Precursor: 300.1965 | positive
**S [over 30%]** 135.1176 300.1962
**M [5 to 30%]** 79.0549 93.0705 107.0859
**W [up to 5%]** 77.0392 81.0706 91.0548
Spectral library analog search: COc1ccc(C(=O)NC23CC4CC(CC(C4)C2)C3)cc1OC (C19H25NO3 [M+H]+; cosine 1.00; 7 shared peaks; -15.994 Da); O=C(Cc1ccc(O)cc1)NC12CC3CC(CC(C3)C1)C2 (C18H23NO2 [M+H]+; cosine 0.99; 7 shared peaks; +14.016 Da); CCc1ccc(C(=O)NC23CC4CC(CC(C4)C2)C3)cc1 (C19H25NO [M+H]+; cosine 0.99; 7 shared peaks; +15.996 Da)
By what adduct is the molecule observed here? [M+H]+
Empirical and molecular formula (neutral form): C19H25NO2
Which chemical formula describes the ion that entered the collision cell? C19H26NO2+
Can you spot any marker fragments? 77.0392 = phenyl
Output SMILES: CC(Oc1ccccc1)C(=O)NC12CC3CC(CC(C3)C1)C2
MS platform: Bruker timsTOF Pro 2
Which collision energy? 20/40/60 eV combined
Collision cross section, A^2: 175.2
